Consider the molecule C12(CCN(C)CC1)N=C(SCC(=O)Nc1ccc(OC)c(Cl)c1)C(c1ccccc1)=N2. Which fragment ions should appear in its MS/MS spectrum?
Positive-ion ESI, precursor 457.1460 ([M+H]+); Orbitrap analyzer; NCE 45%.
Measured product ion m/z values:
Strong (>30%) | 70.0649 [C4H8N+]; 183.0916 [C12H11N2+]; 184.0994 [C12H12N2+]; 199.1230 [C13H15N2+]; 215.0638 [C12H11N2S+]; 226.1340 [C14H16N3+]; 227.1418; 257.0744 [C14H13N2OS+]
